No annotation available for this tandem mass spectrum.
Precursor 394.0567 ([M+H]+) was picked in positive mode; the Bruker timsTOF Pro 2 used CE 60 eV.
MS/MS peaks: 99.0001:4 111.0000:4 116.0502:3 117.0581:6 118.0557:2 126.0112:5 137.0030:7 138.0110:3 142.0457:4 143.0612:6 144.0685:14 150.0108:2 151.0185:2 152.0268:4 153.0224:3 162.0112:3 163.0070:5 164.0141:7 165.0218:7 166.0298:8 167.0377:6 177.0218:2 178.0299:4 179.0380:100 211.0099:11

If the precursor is [M+H]+, then M = 394.0567 - 1.0073 = 393.0494 Da.
Q: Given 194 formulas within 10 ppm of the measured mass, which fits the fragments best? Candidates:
C13H17ClN3O7P +0.4 ppm, 100%
C19H9F2N5OS -0.4 ppm, 100%
C13H8F5N5O4 -0.6 ppm, 100%
C13H11N7O6S +0.7 ppm, 100%
C16H16ClN5OS2 +2.4 ppm, 100%
Candidates C16H16ClN5OS2 and C13H8F5N5O4 share identical fragment coverage; final call C16H16ClN5OS2 (+2.4 ppm, RDBE 11).
Reading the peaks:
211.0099 C9H8ClN2S+, loss of C7H9N3OS
167.0377 C8H8ClN2+, loss of C8H9N3OS2
165.0218 C8H6ClN2+, loss of C8H11N3OS2
144.0685 C9H8N2+, loss of C7H9ClN3OS2
143.0612 C9H7N2+, loss of C7H10ClN3OS2
Fragment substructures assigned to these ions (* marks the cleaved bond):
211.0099 *SCc1nc2cc(Cl)ccc2n1C
167.0377 *c1nc2cc(Cl)ccc2n1C
165.0218 *c1nc2cc(Cl)ccc2n1C
144.0685 *Cc1nc2cc(*)ccc2n1C
Candidate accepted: CC(=O)N(c1nnc(SCc2nc3cc(Cl)ccc3n2C)s1)C1CC1, C16H16ClN5OS2.
